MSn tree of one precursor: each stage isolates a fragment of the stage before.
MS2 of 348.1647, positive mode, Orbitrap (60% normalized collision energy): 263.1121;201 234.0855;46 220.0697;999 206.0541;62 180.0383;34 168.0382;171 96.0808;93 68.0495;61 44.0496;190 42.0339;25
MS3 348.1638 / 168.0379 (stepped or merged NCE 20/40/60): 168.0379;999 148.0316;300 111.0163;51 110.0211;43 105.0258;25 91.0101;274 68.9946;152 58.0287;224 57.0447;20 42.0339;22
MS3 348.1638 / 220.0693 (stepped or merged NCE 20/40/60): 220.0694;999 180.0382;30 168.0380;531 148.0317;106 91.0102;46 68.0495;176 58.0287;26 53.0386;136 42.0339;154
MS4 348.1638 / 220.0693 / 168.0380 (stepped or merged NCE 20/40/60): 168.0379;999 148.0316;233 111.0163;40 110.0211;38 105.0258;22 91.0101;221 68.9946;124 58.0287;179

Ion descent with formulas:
C14H21F3N5O2+, minus C10H16N2O gives C4H5F3N3O+
C14H21F3N5O2+, minus C6H12N2O gives C8H9F3N3O+, minus C4H4 gives C4H5F3N3O+
adduct	[M+H]+
formula	C14H20F3N5O2
smiles	Cn1c(C(F)(F)F)nn(C2CCN(CC(=O)NC3CC3)CC2)c1=O
